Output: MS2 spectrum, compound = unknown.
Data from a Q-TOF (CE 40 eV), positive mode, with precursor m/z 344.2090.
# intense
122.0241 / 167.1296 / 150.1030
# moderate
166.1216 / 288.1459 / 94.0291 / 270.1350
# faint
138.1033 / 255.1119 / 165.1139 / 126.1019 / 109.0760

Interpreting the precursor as [M+H]+ gives M = 344.2090 - 1.0073, i.e. 343.2017 Da.
Taking C18H25N5O2 from the 28 candidates at 10 ppm (+2.6 ppm error, RDBE 9).
Annotated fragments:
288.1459 C14H18N5O2+, loss of butene (C4H8)
270.1350 C14H16N5O+, loss of C4H10O
167.1296 C8H15N4+, loss of C10H11NO2
150.1030 C8H12N3+, loss of C10H14N2O2
122.0241 C6H4NO2+, loss of C12H22N4
94.0291 C5H4NO+, loss of C13H22N4O
Identified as CC(C)(C)Oc1ccc(C(=O)NCc2cc(C)nc(N(C)C)n2)cn1 (molecular formula C18H25N5O2).
